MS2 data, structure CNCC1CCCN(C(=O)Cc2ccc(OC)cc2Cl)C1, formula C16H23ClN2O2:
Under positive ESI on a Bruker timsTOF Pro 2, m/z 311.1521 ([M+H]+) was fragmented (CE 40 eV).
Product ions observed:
abundant (over 30%) at m/z 155.026.
less abundant (5 to 30%) at m/z 98.098 129.140.
low abundance (up to 5%) at m/z 174.092 210.069.
